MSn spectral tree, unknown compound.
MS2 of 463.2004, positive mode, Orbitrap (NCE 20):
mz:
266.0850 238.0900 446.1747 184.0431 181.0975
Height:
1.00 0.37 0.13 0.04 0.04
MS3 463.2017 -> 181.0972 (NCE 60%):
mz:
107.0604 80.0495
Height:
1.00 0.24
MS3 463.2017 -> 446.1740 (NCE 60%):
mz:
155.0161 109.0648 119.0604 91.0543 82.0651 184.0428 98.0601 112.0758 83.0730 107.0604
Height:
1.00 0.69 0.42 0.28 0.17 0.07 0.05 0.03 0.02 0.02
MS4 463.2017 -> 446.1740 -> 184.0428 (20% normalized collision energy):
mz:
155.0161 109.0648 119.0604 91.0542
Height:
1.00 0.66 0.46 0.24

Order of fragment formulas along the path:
C22H31N4O5S+ -(C13H18N2O3S)-> C9H13N2O2+
C22H31N4O5S+ -(H3N)-> C22H28N3O5S+ -(C14H18N2O3)-> C8H10NO2S+
Which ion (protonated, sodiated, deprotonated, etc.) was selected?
[M+NH4]+
Assigned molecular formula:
C22H27N3O5S
Resolved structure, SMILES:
c1(NC(=O)OCC)ccc(NC(=O)C2CCN(S(=O)(=O)c3ccc(C)cc3)CC2)cc1
